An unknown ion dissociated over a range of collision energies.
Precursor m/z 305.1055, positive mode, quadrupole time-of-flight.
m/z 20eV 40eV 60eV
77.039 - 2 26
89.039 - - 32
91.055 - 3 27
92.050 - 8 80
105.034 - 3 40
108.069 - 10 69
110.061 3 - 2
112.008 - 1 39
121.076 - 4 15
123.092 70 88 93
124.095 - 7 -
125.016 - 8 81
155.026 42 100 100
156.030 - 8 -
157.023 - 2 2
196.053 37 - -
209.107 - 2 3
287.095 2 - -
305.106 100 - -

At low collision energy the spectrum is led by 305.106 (C16H18ClN2O2+); at high energy, 155.026 (C8H8ClO+) takes over.
{"adduct": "[M+H]+", "formula": "C16H17ClN2O2", "smiles": "COc1cc(CC(=O)N(C)c2cccc(C)n2)ccc1Cl", "name": "2-(4-chloro-3-methoxyphenyl)-N-methyl-N-(6-methylpyridin-2-yl)acetamide"}
